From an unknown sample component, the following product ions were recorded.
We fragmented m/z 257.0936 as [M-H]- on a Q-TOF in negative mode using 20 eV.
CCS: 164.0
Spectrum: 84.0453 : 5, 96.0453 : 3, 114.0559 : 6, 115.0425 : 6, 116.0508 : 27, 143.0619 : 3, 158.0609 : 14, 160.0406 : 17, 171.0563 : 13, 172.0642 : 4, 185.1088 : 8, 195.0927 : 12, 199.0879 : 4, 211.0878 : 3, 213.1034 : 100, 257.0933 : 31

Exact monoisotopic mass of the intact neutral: 258.1004. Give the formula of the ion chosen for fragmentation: C14H13N2O3-. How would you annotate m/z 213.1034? C13H13N2O-. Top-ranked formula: C14H14N2O3. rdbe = 9. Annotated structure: C=CCN(CC(=O)O)C(=O)c1cccc2[nH]ccc12.
